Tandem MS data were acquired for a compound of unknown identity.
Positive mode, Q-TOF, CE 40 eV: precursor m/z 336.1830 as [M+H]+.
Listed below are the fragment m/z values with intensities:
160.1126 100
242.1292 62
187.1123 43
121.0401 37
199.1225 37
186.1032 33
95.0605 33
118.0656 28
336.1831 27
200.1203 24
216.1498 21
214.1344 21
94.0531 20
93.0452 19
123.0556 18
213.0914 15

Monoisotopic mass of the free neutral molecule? 335.1746. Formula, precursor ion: C19H22N5O+. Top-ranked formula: C19H21N5O. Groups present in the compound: amide; benzene ring; pyrazole. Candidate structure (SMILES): CCCc1c(NC(=O)c2ccnnc2C)cnn1-c1ccccc1C. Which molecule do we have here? 3-methyl-N-[1-(2-methylphenyl)-5-propyl-1H-pyrazol-4-yl]pyridazine-4-carboxamide.
